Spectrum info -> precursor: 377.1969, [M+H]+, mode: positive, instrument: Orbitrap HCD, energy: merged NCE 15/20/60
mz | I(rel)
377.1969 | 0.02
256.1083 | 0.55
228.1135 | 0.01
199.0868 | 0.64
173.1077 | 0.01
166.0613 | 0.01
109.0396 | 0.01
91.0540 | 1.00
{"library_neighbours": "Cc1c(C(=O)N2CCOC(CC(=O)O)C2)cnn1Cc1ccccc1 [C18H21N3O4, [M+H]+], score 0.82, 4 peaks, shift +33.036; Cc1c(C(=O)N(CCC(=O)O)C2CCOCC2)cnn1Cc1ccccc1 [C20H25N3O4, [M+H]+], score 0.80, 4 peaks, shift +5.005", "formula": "C22H24N4O2", "fragments": "256.1083 C14H14N3O2+, 199.0868 C12H11N2O+, 91.0540 C7H7+", "diagnostic_ions": "91.0540 = benzyl/tropylium", "smiles": "Cc1cccc(C)c1NC(=O)CNC(=O)c1cnn(Cc2ccccc2)c1C"}
